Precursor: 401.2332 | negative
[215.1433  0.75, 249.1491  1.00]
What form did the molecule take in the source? [M-H]-
Identify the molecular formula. C24H34O5
Identify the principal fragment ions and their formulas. 249.1491 C15H21O3-; 215.1433 C15H19O-
So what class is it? Steroids and steroid derivatives / Bile acids, alcohols and derivatives
Suggested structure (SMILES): CC(CCC(=O)O)C1CCC2C3C(=O)CC4CC(=O)CCC4(C)C3CC(=O)C12C
Common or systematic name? dehydrocholic acid
Instrument: Orbitrap ID-X
Collision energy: NCE 60%
